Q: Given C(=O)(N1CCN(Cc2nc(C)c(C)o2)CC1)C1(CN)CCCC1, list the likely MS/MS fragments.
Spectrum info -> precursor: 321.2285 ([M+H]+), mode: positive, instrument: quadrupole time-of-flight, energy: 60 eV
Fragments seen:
**intense [over 30%]** 99.093 [C5H11N2+]	110.061 [C6H8NO+]
**moderate [5 to 30%]** 69.070 [C5H9+]	70.066 [C4H8N+]	81.071 [C6H9+]	84.069 [C4H8N2+]	87.093 [C4H11N2+]
